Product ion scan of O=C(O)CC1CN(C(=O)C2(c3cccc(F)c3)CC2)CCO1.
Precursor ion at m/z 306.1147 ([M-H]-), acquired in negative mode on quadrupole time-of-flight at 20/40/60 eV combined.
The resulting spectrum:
95.030  5 [C6H4F-]
115.053  16 [C9H7-]
135.062  100 [C9H8F-]
179.051  94 [C10H8FO2-]
188.052  5 [C11H7FNO-]
222.089  6
222.094  6 [C12H13FNO2-]
306.115  40 [C16H17FNO4-]
